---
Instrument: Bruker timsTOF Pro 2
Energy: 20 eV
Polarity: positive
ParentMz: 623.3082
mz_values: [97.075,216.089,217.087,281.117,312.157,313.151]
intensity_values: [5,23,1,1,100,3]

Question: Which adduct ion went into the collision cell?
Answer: [2M+H]+
Question: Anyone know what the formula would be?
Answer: C15H17N7O
Question: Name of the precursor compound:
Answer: 6-{[(2S,3R)-2-(1,5-dimethyl-1H-pyrazol-4-yl)-1-methyl-5-oxopyrrolidin-3-yl]amino}pyridazine-3-carbonitrile
Question: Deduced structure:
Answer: Cc1c(C2C(Nc3ccc(C#N)nn3)CC(=O)N2C)cnn1C
